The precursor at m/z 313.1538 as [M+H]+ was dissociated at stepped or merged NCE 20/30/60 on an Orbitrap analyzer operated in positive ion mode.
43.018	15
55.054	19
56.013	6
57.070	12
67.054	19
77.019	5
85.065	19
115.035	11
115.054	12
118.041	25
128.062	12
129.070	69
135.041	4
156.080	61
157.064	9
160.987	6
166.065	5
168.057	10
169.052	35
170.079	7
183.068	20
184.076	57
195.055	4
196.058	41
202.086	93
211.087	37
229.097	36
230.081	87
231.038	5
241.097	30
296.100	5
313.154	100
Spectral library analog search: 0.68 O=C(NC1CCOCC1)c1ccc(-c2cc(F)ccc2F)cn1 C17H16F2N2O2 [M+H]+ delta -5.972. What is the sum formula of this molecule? C18H20N2O3. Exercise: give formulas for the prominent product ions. 229.097 C13H13N2O2+; 211.087 C13H11N2O+; 184.076 C12H10NO+; 169.052 C11H7NO+; 156.080 C11H10N+. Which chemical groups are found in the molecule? amide; methoxy; benzene ring; pyridine. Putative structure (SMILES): COc1ccccc1-c1ccc(C(=O)NC2CCOCC2)nc1.
